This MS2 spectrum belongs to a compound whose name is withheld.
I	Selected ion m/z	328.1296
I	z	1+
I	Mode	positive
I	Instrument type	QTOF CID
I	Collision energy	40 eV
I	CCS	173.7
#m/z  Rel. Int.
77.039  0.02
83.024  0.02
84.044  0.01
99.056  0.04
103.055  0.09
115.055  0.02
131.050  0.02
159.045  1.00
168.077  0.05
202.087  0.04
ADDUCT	[M+H]+
FORMULA	C17H17N3O4
NAME	2-(5-methyl-1,3,4-oxadiazol-2-yl)-4-(3-methyl-1-benzofuran-2-carbonyl)morpholine
SMILES	Cc1nnc(C2CN(C(=O)c3oc4ccccc4c3C)CCO2)o1
